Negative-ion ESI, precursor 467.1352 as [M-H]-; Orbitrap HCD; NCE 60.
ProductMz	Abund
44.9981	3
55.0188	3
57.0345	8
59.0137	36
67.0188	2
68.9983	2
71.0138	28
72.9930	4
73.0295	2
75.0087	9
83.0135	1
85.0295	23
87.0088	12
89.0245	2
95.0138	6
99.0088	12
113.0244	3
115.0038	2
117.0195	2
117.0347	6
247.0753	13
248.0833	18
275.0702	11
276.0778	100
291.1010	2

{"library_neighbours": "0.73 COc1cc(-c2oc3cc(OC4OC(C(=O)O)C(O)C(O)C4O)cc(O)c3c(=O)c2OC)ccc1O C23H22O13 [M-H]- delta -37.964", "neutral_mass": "468.1420", "formula": "C25H24O9", "diagnostic_ions": "59.0137 = acetate or sugar cross-ring ion", "class": "Benzene and substituted derivatives / Terphenyls", "groups": "carboxylic acid, phenol, alcohol, methoxy, glycoside, benzene ring", "smiles": "COc1c(-c2ccccc2)cc(OC2OC(C(=O)O)C(O)C(O)C2O)c(-c2ccccc2)c1O", "name": "Echoside B", "main_family": "Streptomycetaceae"}
